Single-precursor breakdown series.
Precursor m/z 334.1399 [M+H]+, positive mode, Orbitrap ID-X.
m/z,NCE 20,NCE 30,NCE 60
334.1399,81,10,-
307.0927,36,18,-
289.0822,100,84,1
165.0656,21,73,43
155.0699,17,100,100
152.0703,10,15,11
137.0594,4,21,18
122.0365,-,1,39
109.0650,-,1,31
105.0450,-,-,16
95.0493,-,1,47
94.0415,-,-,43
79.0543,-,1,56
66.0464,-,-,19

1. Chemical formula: C16H19N3O5
2. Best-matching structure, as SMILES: CCNC(=O)c1nn(-c2ccc(OC)c(OC)c2)c(OC)cc1=O
3. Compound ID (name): 1-(3,4-DIMETHOXYPHENYL)-N-ETHYL-6-METHOXY-4-OXO-1,4-DIHYDROPYRIDAZINE-3-CARBOXAMIDE
